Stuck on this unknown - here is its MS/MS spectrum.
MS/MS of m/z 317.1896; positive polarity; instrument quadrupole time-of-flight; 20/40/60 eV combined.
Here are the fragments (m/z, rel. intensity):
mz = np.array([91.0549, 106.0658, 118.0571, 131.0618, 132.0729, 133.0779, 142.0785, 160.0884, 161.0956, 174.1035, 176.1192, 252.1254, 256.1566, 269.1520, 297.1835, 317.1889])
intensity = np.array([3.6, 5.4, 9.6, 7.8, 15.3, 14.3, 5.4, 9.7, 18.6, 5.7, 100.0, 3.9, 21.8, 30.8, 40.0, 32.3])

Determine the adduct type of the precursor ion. [M+H]+
Molecular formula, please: C16H21FN6
Does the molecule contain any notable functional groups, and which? aniline nitrogen; pyrrolidine; pyrimidine; aryl fluoride
Putative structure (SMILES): Cc1nc(C)c(F)c(N2CCCC2c2ccc(N(C)C)nn2)n1
